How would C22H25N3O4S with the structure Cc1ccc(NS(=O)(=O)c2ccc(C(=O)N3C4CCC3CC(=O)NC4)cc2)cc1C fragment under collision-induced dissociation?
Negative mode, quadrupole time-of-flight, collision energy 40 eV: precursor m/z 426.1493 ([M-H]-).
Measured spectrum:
s (> 30 %) at m/z 362.1885, 426.1501 [C22H24N3O4S-].
m (5–30 %) at m/z 196.1136.
w (≤ 5 %) at m/z 120.0815 [C8H10N-], 239.1197, 259.1093, 319.1820, 320.1777, 383.1439 [C21H23N2O3S-].
